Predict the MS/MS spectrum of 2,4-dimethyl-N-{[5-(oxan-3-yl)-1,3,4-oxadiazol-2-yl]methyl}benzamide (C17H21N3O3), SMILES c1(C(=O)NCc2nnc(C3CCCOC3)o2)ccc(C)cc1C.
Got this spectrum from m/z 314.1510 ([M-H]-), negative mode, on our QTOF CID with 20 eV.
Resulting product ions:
314.1514 95
287.1405 17
260.1300 2
186.0796 32
175.0877 3
158.0611 3
153.0668 100
128.0712 15
Ion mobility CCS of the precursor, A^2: 185.3
